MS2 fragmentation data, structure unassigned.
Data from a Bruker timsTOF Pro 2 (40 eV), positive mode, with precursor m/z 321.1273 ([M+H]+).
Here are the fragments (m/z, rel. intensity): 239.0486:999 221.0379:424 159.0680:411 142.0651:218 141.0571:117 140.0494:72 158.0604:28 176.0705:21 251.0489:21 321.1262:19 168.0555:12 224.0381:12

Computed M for [M+H]+: 321.1273 - 1.0073 = 320.1200
Accurate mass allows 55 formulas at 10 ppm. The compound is C16H20N2O3S (+1.7 ppm, 8 rings plus double bonds).
Major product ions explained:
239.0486 C10H11N2O3S+, loss of C6H10
221.0379 C10H9N2O2S+, loss of C6H12O
159.0680 C10H9NO+, loss of C6H12NO2S
142.0651 C10H8N+, loss of C6H13NO3S
140.0494 C10H6N+, loss of C6H15NO3S
Each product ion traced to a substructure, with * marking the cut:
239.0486 *NS(=O)(=O)c1ccc2[nH]c(=O)c(C)cc2c1
159.0680 *c1ccc2[nH]c(=O)c(C)cc2c1
Our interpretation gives N-[(1-ethylcyclopropyl)methyl]-3-methyl-2-oxo-1,2-dihydroquinoline-6-sulfonamide (C16H20N2O3S): Cc1cc2cc(S(=O)(=O)NCC3(CC)CC3)ccc2[nH]c1=O
A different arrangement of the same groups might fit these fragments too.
